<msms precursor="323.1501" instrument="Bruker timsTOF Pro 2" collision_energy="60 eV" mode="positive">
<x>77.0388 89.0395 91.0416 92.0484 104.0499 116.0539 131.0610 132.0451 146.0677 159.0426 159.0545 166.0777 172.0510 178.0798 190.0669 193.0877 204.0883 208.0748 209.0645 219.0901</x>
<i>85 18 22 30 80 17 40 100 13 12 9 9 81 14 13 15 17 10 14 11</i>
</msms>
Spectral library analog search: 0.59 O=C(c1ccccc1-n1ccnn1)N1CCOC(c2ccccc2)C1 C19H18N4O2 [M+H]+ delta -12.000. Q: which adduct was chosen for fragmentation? [M+H]+. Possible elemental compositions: C18H18N4O2 (-0.5 ppm), C18H23FO2S (+7.9 ppm), C10H23ClN8S (-8.3 ppm), C13H24FN2O4P (-9.2 ppm); 38 CHNOPSFCl formulas within 10 ppm. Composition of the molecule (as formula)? C18H18N4O2. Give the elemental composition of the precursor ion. C18H19N4O2+. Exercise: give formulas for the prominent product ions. 172.0510 C9H6N3O+, 132.0451 C8H6NO+, 77.0388 C6H5+. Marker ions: 77.0388 = phenyl. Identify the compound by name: N-[3-(ethoxymethyl)phenyl]-1-phenyl-1H-1,2,4-triazole-3-carboxamide. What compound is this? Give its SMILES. CCOCc1cccc(NC(=O)c2ncn(-c3ccccc3)n2)c1.
